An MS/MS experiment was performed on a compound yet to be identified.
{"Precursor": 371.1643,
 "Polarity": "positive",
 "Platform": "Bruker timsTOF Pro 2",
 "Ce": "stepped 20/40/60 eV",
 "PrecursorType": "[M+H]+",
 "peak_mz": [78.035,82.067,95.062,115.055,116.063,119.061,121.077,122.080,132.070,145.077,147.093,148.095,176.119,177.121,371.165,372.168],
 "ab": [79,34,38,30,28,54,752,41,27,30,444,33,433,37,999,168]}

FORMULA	C20H23ClN4O
SMILES	O=C(CN1CCN(c2ccccn2)CC1)NC1(c2ccccc2Cl)CC1
